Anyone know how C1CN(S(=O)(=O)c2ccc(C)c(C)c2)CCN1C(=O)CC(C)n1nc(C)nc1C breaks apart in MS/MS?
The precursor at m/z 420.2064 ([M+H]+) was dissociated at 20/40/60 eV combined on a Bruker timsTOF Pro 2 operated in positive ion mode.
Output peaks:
85.0763 | 6 (C4H9N2+)
86.0838 | 2 (C4H10N2+)
98.0717 | 13 (C4H8N3+)
105.0703 | 21 (C8H9+)
166.0982 | 11 (C8H12N3O+)
169.0327 | 10 (C8H9O2S+)
255.1175 | 41
281.0981 | 10
323.1437 | 13 (C16H23N2O3S+)
420.2086 | 100 (C20H30N5O3S+)
